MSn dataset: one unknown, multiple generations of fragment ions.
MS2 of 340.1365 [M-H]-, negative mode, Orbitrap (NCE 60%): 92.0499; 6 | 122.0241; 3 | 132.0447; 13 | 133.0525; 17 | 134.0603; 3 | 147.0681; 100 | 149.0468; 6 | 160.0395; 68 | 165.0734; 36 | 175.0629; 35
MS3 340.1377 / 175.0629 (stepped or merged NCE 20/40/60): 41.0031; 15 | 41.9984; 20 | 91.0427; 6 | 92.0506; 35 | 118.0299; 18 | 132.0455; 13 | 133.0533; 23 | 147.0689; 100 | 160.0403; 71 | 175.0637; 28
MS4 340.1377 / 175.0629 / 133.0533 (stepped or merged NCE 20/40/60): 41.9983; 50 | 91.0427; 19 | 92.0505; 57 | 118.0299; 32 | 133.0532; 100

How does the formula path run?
C20H22NO2S-, minus C10H13S gives C10H9NO2-, minus C2H2O gives C8H7NO-
{"formula": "C20H23NO2S", "smiles": "O=C(CSc1ccc(C(C)(C)C)cc1)c1ccc(NC(C)=O)cc1"}
